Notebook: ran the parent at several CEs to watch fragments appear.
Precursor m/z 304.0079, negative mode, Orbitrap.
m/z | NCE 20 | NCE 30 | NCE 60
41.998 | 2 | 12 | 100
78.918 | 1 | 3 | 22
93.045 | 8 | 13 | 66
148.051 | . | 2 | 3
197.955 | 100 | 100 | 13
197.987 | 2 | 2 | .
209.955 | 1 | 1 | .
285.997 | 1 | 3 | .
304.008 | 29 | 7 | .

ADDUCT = [M-H]-
FRAGMENTS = 41.998 CNO-
FORMULA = C13H12BrN3O
SMILES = C1CN(C(=O)c2ccc(Br)cc2)Cc2[nH]cnc21
